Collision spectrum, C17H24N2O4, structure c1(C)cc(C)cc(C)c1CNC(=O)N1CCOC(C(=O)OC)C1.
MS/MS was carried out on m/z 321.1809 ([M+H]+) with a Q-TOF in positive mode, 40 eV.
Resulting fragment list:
strong (>30%): 133.1015 144.0662 112.0396
medium (5-30%): 86.0603 84.0447 121.0651 146.0816 105.0696
weak (<5%): 93.0451 70.0655 91.0545 72.0808
